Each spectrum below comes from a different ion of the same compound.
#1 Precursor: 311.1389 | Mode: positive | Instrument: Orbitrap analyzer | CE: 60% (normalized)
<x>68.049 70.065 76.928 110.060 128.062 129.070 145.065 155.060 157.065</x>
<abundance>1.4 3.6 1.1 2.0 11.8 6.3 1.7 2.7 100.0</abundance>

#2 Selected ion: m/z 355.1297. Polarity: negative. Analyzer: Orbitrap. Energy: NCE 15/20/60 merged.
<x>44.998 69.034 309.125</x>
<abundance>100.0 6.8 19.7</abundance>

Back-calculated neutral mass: 310.1316 from 311.1389 as [M+H]+; 310.1315 from 355.1297 as [M+HCOO]-.
{"formula": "C18H18N2O3", "fragments": "from the [M+HCOO]- precursor, 309.125 C18H17N2O3-, 69.034 C4H5O-", "smiles": "Cc1noc(C)c1CC(=O)NCc1ccc(-c2ccoc2)cc1"}
